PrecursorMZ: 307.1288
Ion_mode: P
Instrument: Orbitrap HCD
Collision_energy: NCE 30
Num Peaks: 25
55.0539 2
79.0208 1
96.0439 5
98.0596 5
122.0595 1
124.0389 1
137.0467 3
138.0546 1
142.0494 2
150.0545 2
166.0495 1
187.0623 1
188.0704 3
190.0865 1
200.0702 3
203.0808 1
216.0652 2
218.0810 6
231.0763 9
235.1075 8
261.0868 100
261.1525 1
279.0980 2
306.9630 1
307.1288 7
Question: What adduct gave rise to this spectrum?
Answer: [M+H]+
Question: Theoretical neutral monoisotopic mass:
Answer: 306.1216
Question: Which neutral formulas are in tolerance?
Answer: C15H18N2O5 (-0.2 ppm), C15H24ClFOS (-1.7 ppm), C11H22F3O4P (+2.4 ppm); 20 CHNOPSFCl formulas within 5 ppm
Question: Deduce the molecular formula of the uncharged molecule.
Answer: C15H18N2O5
Question: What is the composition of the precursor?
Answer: C15H19N2O5+
Question: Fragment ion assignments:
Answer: 261.0868 C13H13N2O4+, 235.1075 C12H15N2O3+, 231.0763 C12H11N2O3+
Question: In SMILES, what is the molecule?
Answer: CCOC(=O)NCC1CC(=O)N(c2ccc3c(c2)OCO3)C1
